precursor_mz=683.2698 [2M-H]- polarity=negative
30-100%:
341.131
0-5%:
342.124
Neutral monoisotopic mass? 342.1380. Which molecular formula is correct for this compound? C19H19FN2O3. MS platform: Bruker timsTOF Pro 2. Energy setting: 20 eV. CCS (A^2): 261.5.
